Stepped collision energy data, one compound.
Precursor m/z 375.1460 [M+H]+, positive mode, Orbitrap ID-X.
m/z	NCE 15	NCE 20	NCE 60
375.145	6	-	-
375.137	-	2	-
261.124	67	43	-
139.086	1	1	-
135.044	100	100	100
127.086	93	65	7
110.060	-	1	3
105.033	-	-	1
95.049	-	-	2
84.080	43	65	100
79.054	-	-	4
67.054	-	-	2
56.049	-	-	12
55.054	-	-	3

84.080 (C5H10N+) becomes the base peak at high energy, while 135.044 (C8H7O2+) holds that role at low energy.
FRAGMENTS: 261.124 C14H17N2O3+; 135.044 C8H7O2+; 127.086 C6H11N2O+; 84.080 C5H10N+; 56.049 C3H6N+
FORMULA: C18H19FN4O4
SMILES: O=C(NCc1ccc2c(c1)OCO2)N1CCCC(Oc2ncc(F)cn2)C1
